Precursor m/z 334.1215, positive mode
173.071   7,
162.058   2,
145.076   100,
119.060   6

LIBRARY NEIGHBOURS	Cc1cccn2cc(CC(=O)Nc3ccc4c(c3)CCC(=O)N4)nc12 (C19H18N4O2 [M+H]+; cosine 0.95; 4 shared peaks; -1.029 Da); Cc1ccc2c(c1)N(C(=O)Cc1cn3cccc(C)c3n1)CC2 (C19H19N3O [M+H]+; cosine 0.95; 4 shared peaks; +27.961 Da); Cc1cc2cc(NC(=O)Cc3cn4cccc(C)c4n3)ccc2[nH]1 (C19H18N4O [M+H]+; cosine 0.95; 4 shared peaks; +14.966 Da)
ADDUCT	[M+H]+
FORMULA	C16H19N3O3S
SMILES	O=S1(=O)CC2CN(C(=O)Cc3cn4cccc(C)c4n3)CC2C1
INSTRUMENT	Orbitrap ID-X
COLLISION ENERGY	60% (normalized)
